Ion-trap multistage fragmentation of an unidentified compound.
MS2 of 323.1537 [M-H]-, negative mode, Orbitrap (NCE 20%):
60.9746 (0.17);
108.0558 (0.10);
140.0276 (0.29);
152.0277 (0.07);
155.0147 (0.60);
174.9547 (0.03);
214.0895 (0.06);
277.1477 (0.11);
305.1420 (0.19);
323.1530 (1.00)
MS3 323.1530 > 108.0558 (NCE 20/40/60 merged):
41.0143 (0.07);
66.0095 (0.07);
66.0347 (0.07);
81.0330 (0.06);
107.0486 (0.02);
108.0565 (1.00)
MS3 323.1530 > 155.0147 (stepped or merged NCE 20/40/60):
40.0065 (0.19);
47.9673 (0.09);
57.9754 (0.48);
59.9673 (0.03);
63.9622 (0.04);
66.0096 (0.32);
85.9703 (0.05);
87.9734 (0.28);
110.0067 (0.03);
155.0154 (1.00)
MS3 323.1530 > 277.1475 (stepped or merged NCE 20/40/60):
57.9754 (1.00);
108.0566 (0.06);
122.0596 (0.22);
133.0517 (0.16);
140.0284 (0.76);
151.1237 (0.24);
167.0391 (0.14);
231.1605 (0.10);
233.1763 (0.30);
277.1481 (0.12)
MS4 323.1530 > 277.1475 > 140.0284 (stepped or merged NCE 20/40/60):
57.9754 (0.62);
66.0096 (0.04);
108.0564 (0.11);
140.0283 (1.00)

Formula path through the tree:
C15H23N4O2S- -(C10H17NO2S)-> C5H6N3-
C15H23N4O2S- -(CH2O2)-> C14H21N4S- -(C9H15N)-> C5H6N3S-
FORMULA: C15H24N4O2S
SMILES: CC1CCCC(NC(=O)C[S+]([O-])c2n[nH]c(C3CC3)n2)C1C
